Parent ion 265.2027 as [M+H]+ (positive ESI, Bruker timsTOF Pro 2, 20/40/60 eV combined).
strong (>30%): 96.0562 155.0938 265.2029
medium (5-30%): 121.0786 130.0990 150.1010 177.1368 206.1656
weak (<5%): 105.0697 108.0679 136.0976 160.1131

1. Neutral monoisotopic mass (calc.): 264.1950
2. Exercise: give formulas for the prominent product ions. 206.1656 C12H20N3+; 155.0938 C6H11N4O+; 108.0679 C6H8N2+; 96.0562 C4H6N3+
3. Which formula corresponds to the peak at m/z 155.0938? C6H11N4O+
4. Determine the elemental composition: C14H24N4O
5. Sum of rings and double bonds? 5
6. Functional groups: amide; pyrazole
7. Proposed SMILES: CNC(=O)Cn1cc(NC2CC(C)(C)CC2C)cn1
